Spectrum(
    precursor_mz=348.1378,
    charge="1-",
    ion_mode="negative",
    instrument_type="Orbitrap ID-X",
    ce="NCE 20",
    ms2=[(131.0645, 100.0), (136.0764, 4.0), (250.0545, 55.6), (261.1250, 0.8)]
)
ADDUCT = [M-H]-
FORMULA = C17H23N3O3S
FRAGMENTS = 250.0545 C12H12NO3S-; 136.0764 C8H10NO-; 131.0645 C5H11N2S-
SMILES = CCN=C1SC(C(=O)Nc2cccc(OCC)c2)CC(=O)N1CC
NAME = N-(3-ethoxyphenyl)-3-ethyl-2-(ethylimino)-4-oxo-1,3-thiazinane-6-carboxamide
